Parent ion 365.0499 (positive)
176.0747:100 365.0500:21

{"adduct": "[M+H]+", "formula": "C14H18Cl2N2O3S", "groups": "amide, sulfone, tertiary amine, benzene ring, pyrrolidine, aryl chloride", "smiles": "C1CC(C(=O)Nc2cc(Cl)cc(Cl)c2)N(CCS(C)(=O)=O)C1", "instrument": "Bruker timsTOF Pro 2", "collision_energy": "20 eV", "ccs": "187.1"}
